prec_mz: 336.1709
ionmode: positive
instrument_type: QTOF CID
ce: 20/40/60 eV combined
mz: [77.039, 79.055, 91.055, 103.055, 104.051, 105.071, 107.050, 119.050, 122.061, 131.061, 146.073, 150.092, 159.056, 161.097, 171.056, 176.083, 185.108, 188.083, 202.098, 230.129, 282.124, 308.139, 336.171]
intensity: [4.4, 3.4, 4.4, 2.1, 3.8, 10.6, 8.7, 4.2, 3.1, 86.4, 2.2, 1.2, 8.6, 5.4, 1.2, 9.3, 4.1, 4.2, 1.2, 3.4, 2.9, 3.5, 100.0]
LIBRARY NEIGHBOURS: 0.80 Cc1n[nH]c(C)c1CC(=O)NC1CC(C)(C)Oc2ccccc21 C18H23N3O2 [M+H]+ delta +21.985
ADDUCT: [M+H]+
FORMULA: C20H21N3O2
PRECURSOR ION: C20H22N3O2+
FRAGMENTS: 176.083 C9H10N3O+; 159.056 C9H7N2O+; 131.061 C8H7N2+; 107.050 C7H7O+; 105.071 C8H9+
SMILES: O=C(Cc1c[nH]c2ncccc12)NCc1ccccc1OC1CCC1
